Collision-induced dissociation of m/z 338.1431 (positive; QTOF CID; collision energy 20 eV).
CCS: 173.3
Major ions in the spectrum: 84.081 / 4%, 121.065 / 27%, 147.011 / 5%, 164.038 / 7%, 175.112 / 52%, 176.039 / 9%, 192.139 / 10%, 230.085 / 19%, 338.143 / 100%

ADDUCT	[M+H]+
FRAGMENTS	230.085 C10H16NO3S+, 192.139 C12H18NO+, 176.039 C6H10NO3S+, 175.112 C12H15O+, 164.038 C5H10NO3S+, 147.011 C5H7O3S+, 121.065 C8H9O+, 84.081 C5H10N+
FORMULA	C17H23NO4S
RDBE	7
GROUPS	amide, sulfone, methoxy, benzene ring, pyrrolidine
SMILES	COc1ccc(CC2CCCN2C(=O)C2CCS(=O)(=O)C2)cc1
